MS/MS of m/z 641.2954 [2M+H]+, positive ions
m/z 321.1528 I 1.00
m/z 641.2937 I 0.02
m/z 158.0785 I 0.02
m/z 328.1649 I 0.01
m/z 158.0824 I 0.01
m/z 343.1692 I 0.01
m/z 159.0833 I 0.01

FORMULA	C16H18F2N4O
INSTRUMENT	Bruker timsTOF Pro 2
COLLISION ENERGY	20 eV
CCS	237.0
